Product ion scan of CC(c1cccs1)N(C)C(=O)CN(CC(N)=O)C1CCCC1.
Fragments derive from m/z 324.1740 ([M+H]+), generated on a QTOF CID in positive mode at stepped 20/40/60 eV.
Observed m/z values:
big peaks [> 30 %] at m/z 111.0268 [C6H7S+], 214.1558 [C10H20N3O2+].
mid-size peaks [5–30 %] at m/z 77.0391 [C6H5+], 101.0716 [C4H9N2O+], 146.0933 [C5H12N3O2+], 155.1189 [C8H15N2O+], 169.1343 [C9H17N2O+].
small peaks [≤ 5 %] at m/z 87.0557 [C3H7N2O+], 279.1539 [C15H23N2OS+], 324.1750 [C16H26N3O2S+].
